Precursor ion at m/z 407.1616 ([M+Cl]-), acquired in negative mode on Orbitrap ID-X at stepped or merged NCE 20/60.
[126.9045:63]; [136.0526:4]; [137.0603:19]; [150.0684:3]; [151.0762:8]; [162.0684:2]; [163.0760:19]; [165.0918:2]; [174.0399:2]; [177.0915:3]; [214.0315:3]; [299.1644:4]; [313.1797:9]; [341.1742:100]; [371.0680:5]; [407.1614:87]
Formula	C22H28O5
Fragments	341.1742 C21H25O4-; 163.0760 C10H11O2-; 137.0603 C8H9O2-
Smiles	CC1CC2C3CCC4=CC(=O)C=CC4(C)C3C(=O)CC2(C)C1(O)C(=O)CO
Name	meprednisone
